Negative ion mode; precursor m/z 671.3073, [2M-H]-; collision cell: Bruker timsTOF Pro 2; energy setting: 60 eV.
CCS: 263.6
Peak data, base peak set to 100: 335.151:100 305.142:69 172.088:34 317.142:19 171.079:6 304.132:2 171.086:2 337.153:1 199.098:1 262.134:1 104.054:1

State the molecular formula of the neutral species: C19H20N4O2. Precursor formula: C38H39N8O4-. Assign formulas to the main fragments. 335.151 C19H19N4O2-; 317.142 C19H17N4O-; 305.142 C18H17N4O-; 172.088 C10H10N3-. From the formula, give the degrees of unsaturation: 12. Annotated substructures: amide; alcohol; benzene ring. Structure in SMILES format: CCc1nc(-c2ccc(C(=O)NC(CO)c3ccccc3)cc2)n[nH]1.
